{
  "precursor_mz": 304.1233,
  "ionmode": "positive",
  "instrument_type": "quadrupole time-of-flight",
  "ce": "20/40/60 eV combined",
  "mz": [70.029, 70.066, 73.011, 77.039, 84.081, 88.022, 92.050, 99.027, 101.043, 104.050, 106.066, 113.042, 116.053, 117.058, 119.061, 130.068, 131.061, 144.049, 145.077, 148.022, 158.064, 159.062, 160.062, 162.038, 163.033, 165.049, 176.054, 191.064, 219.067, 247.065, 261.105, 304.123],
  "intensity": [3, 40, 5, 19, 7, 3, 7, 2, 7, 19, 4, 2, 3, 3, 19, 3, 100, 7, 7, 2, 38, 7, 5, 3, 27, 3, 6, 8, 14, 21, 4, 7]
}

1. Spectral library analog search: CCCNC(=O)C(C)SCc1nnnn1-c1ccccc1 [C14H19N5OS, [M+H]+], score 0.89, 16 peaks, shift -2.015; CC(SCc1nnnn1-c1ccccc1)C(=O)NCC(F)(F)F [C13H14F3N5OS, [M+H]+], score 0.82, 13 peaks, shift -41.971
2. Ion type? [M+H]+
3. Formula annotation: C14H17N5OS
4. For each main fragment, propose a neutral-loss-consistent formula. 247.065 C11H11N4OS+, 158.064 C7H12NOS+, 144.049 C6H10NOS+, 77.039 C6H5+, 70.066 C4H8N+
5. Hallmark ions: 77.039 = phenyl
6. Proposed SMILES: C=CCNC(=O)C(C)SCc1nnnn1-c1ccccc1
